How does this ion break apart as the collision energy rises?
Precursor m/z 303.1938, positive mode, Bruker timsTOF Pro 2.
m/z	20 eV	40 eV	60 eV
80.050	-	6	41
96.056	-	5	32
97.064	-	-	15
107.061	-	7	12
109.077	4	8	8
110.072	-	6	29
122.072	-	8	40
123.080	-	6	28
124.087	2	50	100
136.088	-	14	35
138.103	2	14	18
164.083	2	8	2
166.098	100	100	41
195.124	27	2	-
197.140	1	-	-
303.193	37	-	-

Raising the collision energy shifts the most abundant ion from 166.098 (C8H12N3O+) to 124.087 (C6H10N3+).
Q: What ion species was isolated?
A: [M+H-NH3]+
Q: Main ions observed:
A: 166.098 C8H12N3O+; 138.103 C7H12N3+; 136.088 C7H10N3+; 124.087 C6H10N3+; 122.072 C6H8N3+; 110.072 C5H8N3+; 107.061 C6H7N2+; 96.056 C4H6N3+
Q: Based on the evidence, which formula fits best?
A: C15H25N7O
Q: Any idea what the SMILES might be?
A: Cc1noc(CC2CCCN(Cc3nnnn3C(C)(C)C)C2)n1
Q: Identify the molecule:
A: 1-[(1-tert-butyl-1H-1,2,3,4-tetrazol-5-yl)methyl]-3-[(3-methyl-1,2,4-oxadiazol-5-yl)methyl]piperidine
